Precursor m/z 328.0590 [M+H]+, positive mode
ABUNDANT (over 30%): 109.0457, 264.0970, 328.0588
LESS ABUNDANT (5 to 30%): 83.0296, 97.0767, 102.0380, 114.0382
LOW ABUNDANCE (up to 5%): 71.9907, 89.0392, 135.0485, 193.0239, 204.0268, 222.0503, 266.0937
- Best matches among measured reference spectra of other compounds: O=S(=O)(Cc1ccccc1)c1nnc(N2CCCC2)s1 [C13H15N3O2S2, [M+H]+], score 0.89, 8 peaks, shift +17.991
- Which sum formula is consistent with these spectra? C13H14FN3O2S2
- Determine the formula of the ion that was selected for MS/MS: C13H15FN3O2S2+
- Which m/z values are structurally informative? 109.0457 = fluorobenzyl
- What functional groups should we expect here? sulfone, benzene ring, pyrrolidine, aryl fluoride
- Compound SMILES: O=S(=O)(Cc1cccc(F)c1)c1nnc(N2CCCC2)s1
- Give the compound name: 2-[(3-fluorophenyl)methanesulfonyl]-5-(pyrrolidin-1-yl)-1,3,4-thiadiazole
- Which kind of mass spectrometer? Bruker timsTOF Pro 2
- Energy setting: stepped 20/40/60 eV
- CCS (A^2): 168.6
